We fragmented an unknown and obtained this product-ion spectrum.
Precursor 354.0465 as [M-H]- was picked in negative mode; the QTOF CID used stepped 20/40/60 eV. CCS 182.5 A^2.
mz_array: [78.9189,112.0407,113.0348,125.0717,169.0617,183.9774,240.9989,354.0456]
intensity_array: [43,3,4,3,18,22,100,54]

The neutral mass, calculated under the [M-H]- assumption, is 354.0465 + 1.0073 = 355.0538 Da.
The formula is C14H18BrN3O3 (+1.8 ppm, RDBE 7).
Key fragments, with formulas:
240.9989 C9H10BrN2O-, loss of C5H7NO2
183.9774 C7H7BrN-, loss of C7H10N2O3
169.0617 C7H9N2O3-, loss of C7H8BrN
125.0717 C6H9N2O-, loss of C8H8BrNO2
113.0348 C4H5N2O2-, loss of C10H12BrNO
112.0407 C5H6NO2-, loss of C9H11BrN2O
78.9189 Br-, loss of C14H17N3O3; bromide
Identity: N-[({[(4-bromo-3-methylphenyl)carbamoyl]methyl}carbamoyl)methyl]propanamide, C14H18BrN3O3, structure CCC(=O)NCC(=O)NCC(=O)Nc1ccc(Br)c(C)c1.
